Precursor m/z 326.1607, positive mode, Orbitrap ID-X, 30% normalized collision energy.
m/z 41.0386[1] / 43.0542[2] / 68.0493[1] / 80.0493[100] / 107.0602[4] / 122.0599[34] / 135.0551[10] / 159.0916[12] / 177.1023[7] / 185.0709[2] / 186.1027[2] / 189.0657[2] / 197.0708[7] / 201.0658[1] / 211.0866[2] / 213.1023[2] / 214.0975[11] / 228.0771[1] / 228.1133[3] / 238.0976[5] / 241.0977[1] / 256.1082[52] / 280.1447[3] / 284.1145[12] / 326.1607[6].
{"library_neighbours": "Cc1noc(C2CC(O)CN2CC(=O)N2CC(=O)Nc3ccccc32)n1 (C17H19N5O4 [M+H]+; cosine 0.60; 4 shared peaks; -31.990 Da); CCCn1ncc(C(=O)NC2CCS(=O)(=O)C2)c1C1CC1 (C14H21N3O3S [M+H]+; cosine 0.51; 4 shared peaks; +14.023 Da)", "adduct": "[M+H]+", "formula": "C17H19N5O2", "smiles": "CC(C)n1nnc2ccc(NC(=O)CCn3cccc3)cc2c1=O"}
